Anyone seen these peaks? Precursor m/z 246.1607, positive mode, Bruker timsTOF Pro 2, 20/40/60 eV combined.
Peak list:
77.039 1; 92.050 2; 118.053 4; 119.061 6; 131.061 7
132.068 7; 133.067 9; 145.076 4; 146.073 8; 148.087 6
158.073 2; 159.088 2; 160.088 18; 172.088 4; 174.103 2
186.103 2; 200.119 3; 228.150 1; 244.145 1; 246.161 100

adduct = [M+H]+
neutral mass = 245.1528
fragments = 160.088 C9H10N3+, 148.087 C8H10N3+, 146.073 C8H8N3+, 145.076 C9H9N2+, 132.068 C8H8N2+, 131.061 C8H7N2+, 119.061 C7H7N2+, 118.053 C7H6N2+
formula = C14H19N3O
smiles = Cn1c(N2CCC(CO)CC2)nc2ccccc21
